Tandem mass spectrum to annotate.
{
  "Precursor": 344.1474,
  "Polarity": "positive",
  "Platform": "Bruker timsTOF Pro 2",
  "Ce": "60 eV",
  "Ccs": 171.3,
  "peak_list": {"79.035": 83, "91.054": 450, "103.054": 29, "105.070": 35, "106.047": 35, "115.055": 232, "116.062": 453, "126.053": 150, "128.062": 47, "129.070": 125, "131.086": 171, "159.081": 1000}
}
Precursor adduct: [M+H]+. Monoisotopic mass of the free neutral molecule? 343.1395. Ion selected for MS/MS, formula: C17H21F3NO3+. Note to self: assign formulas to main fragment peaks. 129.070 C10H9+, 126.053 C4H7F3N+, 116.062 C9H8+, 115.055 C9H7+, 79.035 C3H5F2+. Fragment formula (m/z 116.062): C9H8+. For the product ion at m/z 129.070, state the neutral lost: C7H12F3NO3. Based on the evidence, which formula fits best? C17H20F3NO3. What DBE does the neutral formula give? 7. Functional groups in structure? amide; methoxy; benzene ring; furan; trifluoromethyl. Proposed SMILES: FC(F)(F)C(C)(COC)NC(=O)Cc1coc2cc(C)c(C)cc12. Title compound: 2-(5,6-dimethyl-1-benzofuran-3-yl)-N-(1,1,1-trifluoro-3-methoxy-2-methylpropan-2-yl)acetamide.
